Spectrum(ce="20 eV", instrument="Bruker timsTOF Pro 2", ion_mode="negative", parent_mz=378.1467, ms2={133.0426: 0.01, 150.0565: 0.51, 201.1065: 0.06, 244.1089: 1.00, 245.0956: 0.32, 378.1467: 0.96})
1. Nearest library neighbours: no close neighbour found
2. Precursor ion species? [M-H]-
3. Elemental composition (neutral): C21H21N3O4
4. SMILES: NC(=O)C(OC(=O)C1CCN(c2nc3ccccc3o2)CC1)c1ccccc1
